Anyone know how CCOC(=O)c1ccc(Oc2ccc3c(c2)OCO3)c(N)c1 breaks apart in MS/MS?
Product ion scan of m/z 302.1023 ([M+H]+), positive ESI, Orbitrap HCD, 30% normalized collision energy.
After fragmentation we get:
- over 30%: 180.0656
- 5 to 30%: 152.0342 137.0233 152.0706 124.0392
- up to 5%: 302.1006
